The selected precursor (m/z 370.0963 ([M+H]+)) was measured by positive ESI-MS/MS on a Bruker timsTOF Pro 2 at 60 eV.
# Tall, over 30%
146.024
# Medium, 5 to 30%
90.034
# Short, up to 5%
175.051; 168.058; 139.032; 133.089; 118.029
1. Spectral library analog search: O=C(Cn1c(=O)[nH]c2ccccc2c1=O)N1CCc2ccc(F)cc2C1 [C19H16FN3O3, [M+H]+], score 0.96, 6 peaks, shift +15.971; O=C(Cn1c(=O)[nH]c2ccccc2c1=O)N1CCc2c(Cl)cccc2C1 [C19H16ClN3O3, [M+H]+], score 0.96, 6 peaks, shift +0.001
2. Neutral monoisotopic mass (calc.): 369.0880
3. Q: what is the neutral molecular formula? C19H16ClN3O3
4. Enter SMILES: O=C(Cn1c(=O)[nH]c2ccccc2c1=O)N1CCc2ccc(Cl)cc2C1
